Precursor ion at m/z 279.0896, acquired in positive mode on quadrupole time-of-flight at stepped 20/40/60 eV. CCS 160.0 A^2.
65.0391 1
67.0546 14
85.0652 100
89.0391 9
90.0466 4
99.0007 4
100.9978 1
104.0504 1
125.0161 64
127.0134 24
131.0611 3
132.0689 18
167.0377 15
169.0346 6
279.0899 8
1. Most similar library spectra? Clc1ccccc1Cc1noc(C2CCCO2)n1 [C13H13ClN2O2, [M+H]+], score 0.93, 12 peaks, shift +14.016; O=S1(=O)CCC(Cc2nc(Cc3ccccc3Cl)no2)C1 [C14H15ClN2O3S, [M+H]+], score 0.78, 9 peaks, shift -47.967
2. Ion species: [M+H]+
3. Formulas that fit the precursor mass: C14H15ClN2O2 (+0.4 ppm), C12H11FN4O3 (+2.9 ppm), C12H11F5N2 (-6.9 ppm); 37 CHNOPSFCl formulas within 10 ppm
4. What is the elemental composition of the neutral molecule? C14H15ClN2O2
5. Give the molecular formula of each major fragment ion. 167.0377 C8H8ClN2+; 132.0689 C8H8N2+; 125.0161 C7H6Cl+; 90.0466 C7H6+; 89.0391 C7H5+; 85.0652 C5H9O+; 67.0546 C5H7+
6. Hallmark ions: 125.0161 = chlorobenzyl
7. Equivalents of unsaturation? 8
8. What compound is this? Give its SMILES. n1oc(C2CCC(C)O2)nc1Cc1ccc(Cl)cc1
